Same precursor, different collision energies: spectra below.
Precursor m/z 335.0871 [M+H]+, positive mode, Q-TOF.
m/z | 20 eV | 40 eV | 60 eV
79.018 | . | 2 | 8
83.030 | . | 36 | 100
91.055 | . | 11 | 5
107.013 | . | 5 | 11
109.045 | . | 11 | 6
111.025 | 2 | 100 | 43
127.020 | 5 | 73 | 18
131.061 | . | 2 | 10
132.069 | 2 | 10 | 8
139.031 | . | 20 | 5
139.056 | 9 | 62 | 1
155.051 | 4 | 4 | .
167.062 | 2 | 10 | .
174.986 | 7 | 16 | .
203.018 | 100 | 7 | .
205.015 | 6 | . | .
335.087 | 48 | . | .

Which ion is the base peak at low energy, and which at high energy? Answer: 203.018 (C8H8FO3S+) and 83.030 (C5H4F+), respectively.
Formula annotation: C16H15FN2O3S
Deduced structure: CCOc1cc(S(=O)(=O)n2c(C)nc3ccccc32)ccc1F
